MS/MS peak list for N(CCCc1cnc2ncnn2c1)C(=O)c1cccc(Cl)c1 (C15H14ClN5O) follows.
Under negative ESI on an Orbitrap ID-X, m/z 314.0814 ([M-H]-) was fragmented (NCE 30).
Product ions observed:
strong (>30%): 147.067
medium (5-30%): 154.006 180.021
weak (<5%): 159.067
